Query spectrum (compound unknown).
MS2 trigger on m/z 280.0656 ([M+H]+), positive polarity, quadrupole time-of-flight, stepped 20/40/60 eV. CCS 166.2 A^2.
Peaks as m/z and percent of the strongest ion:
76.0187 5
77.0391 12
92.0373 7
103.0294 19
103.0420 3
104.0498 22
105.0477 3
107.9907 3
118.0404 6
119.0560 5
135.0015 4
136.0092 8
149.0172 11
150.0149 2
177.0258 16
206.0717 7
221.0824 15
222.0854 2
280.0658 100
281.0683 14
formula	C14H9N5S
smiles	N#Cc1ccc(Sc2nnc(-c3ccccc3)[nH]2)nc1
name	6-[(5-phenyl-4H-1,2,4-triazol-3-yl)sulfanyl]pyridine-3-carbonitrile
